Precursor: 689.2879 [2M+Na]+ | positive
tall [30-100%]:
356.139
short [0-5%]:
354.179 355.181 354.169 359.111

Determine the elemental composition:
C17H20FN3O3
Instrument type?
Bruker timsTOF Pro 2
Collision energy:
20 eV
CCS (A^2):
261.8
